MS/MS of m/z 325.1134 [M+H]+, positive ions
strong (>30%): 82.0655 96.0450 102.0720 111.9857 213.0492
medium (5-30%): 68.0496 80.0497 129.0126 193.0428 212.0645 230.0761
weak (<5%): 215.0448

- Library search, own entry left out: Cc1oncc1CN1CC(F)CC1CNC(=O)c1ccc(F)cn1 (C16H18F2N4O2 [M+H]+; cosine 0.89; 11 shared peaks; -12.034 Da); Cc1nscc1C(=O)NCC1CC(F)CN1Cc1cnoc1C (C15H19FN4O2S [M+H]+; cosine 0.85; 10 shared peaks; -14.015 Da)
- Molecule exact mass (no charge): 324.1056
- Candidate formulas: C15H23Cl2FO2 (+0.6 ppm), C14H17FN4O2S (+1.5 ppm), C13H22ClFN2O2S (-4.1 ppm), C15H26Cl2OS (-6.2 ppm), C10H19F3O8 (+9.0 ppm); 63 CHNOPSFCl formulas within 10 ppm
- Chemical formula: C14H17FN4O2S
- Assign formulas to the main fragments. 230.0761 C9H13FN3OS+; 213.0492 C9H10FN2OS+; 212.0645 C9H11FN3S+; 111.9857 C4H2NOS+; 102.0720 C5H9FN+; 82.0655 C5H8N+; 80.0497 C5H6N+; 68.0496 C4H6N+
- Propose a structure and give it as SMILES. Cc1oncc1CN1CC(F)CC1CNC(=O)c1ccsn1
- Instrument: Bruker timsTOF Pro 2
- Collision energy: 40 eV
- Collision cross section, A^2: 170.0
